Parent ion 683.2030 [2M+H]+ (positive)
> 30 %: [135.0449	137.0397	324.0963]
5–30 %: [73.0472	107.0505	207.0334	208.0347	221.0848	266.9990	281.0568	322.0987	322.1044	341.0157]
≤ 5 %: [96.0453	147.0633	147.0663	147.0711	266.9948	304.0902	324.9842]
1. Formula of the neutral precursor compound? C15H14F3N3O3
2. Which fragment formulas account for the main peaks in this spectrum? 147.0711 C6H9F2N2+
3. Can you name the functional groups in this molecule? carboxylic acid; amide; benzene ring; pyrazole; trifluoromethyl
4. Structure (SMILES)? C(NC(=O)c1cnn(CC)c1C(F)(F)F)c1cccc(C(=O)O)c1
5. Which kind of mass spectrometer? Bruker timsTOF Pro 2
6. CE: 60 eV
7. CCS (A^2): 241.2
